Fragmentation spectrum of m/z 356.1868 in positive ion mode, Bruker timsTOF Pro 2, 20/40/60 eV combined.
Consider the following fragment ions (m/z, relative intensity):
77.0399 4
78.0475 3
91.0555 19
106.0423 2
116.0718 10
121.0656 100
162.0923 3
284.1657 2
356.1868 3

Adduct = [M+H]+
Formula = C21H25NO4
Groups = amide, methoxy, benzene ring
Smiles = COc1cccc(COC(C)C(=O)N2CCOc3ccc(C)cc3C2)c1
